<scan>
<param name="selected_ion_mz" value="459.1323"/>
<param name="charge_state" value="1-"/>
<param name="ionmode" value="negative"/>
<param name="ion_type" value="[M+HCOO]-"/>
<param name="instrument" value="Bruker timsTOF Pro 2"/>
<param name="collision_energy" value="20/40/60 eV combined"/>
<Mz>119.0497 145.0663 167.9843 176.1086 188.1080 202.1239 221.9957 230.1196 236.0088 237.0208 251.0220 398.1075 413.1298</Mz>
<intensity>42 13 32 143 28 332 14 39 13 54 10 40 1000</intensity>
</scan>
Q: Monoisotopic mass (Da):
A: 414.1346
Q: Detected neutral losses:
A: CH2O2 (formic acid from the adduct) to 413.1298
Q: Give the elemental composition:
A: C22H23ClN2O4
Q: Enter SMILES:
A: COc1ccc(N2C(=O)CC(N3CCC(c4ccc(O)cc4)CC3)C2=O)cc1Cl
